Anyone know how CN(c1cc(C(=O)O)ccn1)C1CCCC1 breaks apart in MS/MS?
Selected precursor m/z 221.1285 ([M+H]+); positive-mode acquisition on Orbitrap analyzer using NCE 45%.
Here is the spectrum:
above 30% of base peak at m/z 151.0500 [C7H7N2O2+], 153.0657 [C7H9N2O2+].
5-30% at m/z 41.0384 [C3H5+], 55.0540 [C4H7+], 69.0695 [C5H9+], 139.0501 [C6H7N2O2+], 221.1287 [C12H17N2O2+].
below 5% at m/z 138.0423 [C6H6N2O2+].
